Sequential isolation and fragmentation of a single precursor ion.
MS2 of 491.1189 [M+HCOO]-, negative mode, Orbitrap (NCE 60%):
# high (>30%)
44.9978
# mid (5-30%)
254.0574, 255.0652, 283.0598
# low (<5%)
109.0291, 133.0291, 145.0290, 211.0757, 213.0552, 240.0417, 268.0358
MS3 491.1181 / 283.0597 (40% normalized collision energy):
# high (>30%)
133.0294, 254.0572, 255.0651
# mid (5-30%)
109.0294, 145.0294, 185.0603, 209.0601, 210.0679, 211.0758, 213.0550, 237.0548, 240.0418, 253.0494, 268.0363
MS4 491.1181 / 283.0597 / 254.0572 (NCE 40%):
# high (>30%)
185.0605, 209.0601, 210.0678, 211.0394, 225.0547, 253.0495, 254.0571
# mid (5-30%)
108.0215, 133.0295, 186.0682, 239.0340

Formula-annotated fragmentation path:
C23H23O12-, minus C7H12O7 gives C16H11O5-, minus CHO gives C15H10O4-
Q: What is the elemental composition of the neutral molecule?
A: C22H22O10
Q: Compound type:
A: Phenylpropanoids and polyketides > Isoflavonoids > Furanoisoflavonoids
Q: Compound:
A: Trifolirhizin
Q: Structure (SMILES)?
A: OCC1OC(Oc2ccc3c(c2)OCC2c4cc5c(cc4OC32)OCO5)C(O)C(O)C1O
